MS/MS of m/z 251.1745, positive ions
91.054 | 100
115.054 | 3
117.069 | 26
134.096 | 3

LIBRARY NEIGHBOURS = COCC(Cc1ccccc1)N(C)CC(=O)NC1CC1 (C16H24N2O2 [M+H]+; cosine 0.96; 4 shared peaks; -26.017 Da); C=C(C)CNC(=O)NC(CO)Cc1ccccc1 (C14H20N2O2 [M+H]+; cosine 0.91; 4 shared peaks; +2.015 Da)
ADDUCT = [M+H]+
NEUTRAL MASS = 250.1681
FORMULA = C14H22N2O2
RDBE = 5
CLASS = Benzenoids > Benzene and substituted derivatives > Phenethylamines
SMILES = CC(C)(C)OC(=O)NC(CN)Cc1ccccc1
INSTRUMENT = Orbitrap ID-X
COLLISION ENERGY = 60% (normalized)
